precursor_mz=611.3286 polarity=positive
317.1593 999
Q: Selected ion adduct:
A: [2M+Na]+
Q: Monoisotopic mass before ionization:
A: 294.1692
Q: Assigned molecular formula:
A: C14H22N4O3
Q: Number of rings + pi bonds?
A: 6
Q: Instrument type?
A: Bruker timsTOF Pro 2
Q: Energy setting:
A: stepped 20/40/60 eV
Q: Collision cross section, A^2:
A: 234.5
